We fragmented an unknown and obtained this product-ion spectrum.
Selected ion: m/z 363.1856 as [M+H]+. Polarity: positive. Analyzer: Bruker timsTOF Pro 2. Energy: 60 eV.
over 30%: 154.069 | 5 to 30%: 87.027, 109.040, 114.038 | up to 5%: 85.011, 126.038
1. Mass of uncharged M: 362.1776
2. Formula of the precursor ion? C18H27N4O2S+
3. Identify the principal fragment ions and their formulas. 154.069 C8H12NS+; 114.038 C5H8NS+; 109.040 C5H5N2O+
4. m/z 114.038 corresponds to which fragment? C5H8NS+
5. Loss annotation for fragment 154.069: C10H15N3O2
6. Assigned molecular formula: C18H26N4O2S
7. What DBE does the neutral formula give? 8
8. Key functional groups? amide, pyrazole, thiazole
9. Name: N-[2-(4,5-dimethyl-1,3-thiazol-2-yl)propan-2-yl]-5-methyl-1-(oxan-4-yl)-1H-pyrazole-4-carboxamide
10. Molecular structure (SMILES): Cc1nc(C(C)(C)NC(=O)c2cnn(C3CCOCC3)c2C)sc1C
